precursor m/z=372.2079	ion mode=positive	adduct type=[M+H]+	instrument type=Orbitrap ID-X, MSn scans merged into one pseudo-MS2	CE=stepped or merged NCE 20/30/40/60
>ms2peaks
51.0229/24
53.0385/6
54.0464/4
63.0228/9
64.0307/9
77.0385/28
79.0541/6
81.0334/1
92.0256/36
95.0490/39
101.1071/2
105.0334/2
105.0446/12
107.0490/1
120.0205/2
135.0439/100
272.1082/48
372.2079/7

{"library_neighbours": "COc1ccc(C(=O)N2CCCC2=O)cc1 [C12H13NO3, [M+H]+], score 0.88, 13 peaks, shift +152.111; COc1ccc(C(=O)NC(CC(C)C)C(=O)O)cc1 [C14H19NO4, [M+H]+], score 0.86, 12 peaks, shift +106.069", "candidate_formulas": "C21H26FN3O2 (-0.8 ppm), C23H30ClNO (-2.6 ppm), C12H29N5O8 (-2.7 ppm), C16H29N5O3S (+4.1 ppm); 23 CHNOPSFCl formulas within 5 ppm", "formula": "C21H26FN3O2", "smiles": "COc1ccccc1C(=O)NCC(c1ccc(F)cc1)N1CCN(C)CC1"}
